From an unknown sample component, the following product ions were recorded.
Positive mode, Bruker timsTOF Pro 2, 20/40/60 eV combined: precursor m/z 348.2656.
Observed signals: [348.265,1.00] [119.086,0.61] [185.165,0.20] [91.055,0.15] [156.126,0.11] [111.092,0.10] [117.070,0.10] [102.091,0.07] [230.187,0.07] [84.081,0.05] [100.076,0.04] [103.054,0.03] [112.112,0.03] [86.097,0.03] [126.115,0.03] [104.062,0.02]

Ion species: [M+H]+
Calc. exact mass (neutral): 347.2573
Suggest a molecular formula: C20H33N3O2
Structure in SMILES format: Cc1ccccc1C(C)NC(=O)CN1CCN(CC(C)O)C(CC)C1
Identity: 2-[3-ethyl-4-(2-hydroxypropyl)piperazin-1-yl]-N-[1-(2-methylphenyl)ethyl]acetamide
